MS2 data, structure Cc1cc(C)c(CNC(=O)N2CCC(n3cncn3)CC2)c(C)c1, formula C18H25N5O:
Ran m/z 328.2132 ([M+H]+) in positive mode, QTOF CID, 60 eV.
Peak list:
133.102 999
105.070 431
91.055 216
117.070 154
118.078 139
115.055 112
79.054 76
